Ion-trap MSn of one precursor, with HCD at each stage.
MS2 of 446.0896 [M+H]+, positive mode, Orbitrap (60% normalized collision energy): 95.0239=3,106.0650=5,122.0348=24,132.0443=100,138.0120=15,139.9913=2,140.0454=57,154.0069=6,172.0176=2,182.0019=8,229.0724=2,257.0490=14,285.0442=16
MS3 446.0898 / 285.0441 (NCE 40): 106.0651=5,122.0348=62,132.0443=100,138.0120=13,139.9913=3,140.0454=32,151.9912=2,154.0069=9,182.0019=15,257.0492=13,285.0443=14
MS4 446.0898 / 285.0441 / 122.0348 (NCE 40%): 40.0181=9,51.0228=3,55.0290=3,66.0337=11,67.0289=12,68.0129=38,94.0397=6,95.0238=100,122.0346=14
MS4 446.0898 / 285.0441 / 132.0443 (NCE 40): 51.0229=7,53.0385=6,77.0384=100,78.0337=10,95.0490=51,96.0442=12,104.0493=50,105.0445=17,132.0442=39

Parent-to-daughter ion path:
C20H15F3N5O2S+, minus C7H6F3N gives C13H9N4O2S+, minus C5H3N3OS gives C8H6NO+
{"formula": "C20H14F3N5O2S", "smiles": "O=C(CSc1nc2[nH]ncc2c(=O)n1-c1ccccc1)Nc1cccc(C(F)(F)F)c1"}
